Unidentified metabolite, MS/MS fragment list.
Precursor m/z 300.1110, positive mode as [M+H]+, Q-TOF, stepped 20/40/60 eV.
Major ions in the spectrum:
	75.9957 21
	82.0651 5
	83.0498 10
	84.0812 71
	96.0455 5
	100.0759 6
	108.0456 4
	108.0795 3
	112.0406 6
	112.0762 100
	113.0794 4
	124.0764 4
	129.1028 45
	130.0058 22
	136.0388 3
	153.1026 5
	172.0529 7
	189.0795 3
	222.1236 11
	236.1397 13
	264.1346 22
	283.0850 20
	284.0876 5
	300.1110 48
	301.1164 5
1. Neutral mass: 299.1037
2. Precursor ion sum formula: C13H19ClN3O3+
3. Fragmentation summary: 283.0850 C13H16ClN2O3+, 264.1346 C13H18N3O3+, 236.1397 C12H18N3O2+, 130.0058 C5H5ClNO+, 129.1028 C6H13N2O+, 112.0762 C6H10NO+, 84.0812 C5H10N+, 75.9957 C2H3ClN+
4. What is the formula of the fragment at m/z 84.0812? C5H10N+
5. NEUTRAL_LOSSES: H3N (ammonia) to 283.0850, ClH (hydrogen chloride) to 264.1346
6. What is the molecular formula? C13H18ClN3O3
7. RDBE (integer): 6
8. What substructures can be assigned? amide; pyrrolidine; aryl chloride
9. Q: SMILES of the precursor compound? Cc1noc(Cl)c1CCC(=O)N1CC(C)C(C(N)=O)C1
10. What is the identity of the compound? (3S,4S)-1-[3-(5-chloro-3-methyl-1,2-oxazol-4-yl)propanoyl]-4-methylpyrrolidine-3-carboxamide
